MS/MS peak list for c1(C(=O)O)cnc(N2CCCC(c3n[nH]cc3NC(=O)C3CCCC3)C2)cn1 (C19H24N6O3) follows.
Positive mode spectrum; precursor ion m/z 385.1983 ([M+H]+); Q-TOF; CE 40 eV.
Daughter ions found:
'148.088','90' | '216.125','558' | '243.135','98' | '245.151','202' | '271.132','187' |
'312.182','1000' | '339.193','155' | '367.188','589'
Collision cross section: 192.3
